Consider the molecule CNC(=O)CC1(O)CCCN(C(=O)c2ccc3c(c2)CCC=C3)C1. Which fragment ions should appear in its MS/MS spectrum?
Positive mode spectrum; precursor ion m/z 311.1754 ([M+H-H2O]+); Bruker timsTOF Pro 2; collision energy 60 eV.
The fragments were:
mz: 81.0686 | h: 4 | id: C6H9+ / mz: 102.0481 | h: 5 | id: C8H6+ / mz: 103.0516 | h: 6 / mz: 127.0557 | h: 65 | id: C10H7+ / mz: 128.0631 | h: 100 | id: C10H8+ / mz: 129.0705 | h: 37 | id: C10H9+ / mz: 157.0658 | h: 29 | id: C11H9O+
Ion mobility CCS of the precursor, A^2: 175.7
